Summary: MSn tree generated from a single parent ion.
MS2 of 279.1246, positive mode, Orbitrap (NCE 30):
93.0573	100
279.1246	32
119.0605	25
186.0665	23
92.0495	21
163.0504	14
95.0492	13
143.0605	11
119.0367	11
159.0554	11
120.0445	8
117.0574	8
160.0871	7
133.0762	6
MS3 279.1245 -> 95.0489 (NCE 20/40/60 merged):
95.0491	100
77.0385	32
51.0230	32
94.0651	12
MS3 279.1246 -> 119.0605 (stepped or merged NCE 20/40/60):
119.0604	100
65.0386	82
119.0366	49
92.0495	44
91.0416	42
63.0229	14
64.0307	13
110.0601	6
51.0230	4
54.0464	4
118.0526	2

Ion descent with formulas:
C16H15N4O+ -(C9H8N2O)-> C7H7N2+
{"adduct": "[M+H]+", "formula": "C16H14N4O", "smiles": "CC1=NN(c2ccccc2)C(=O)C1N=Nc1ccccc1"}
